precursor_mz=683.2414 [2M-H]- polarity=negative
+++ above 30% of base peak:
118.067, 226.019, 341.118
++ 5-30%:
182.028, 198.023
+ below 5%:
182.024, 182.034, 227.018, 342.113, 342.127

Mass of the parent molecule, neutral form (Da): 342.1249. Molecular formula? C15H22N2O5S. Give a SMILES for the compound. c1ccccc1CC(NS(=O)(=O)N1CCC(OC)CC1)C(=O)O. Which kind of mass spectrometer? Bruker timsTOF Pro 2. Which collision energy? 40 eV. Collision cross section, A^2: 247.0.
